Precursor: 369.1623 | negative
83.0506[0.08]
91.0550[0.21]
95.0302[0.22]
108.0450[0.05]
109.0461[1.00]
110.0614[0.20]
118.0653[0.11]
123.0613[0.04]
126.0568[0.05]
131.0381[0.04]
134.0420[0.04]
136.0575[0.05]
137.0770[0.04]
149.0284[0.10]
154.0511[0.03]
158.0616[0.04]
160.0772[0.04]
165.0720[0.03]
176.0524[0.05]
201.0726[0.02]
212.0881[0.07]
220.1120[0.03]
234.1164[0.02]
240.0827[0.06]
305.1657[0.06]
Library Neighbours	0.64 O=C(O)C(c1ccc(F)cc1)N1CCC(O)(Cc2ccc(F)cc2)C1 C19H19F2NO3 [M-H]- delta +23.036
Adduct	[M-H]-
Formula	C21H23FN2O3
Precursor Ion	C21H22FN2O3-
Fragments	109.0461 C7H6F-; 95.0302 C6H4F-; 91.0550 C7H7-
Rdbe	11
Smiles	O=C(O)C1CCC(C(=O)N(Cc2ccccc2)Cc2ccc(F)cc2)CN1
Instrument	Bruker timsTOF Pro 2
Collision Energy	40 eV
Ccs	191.7
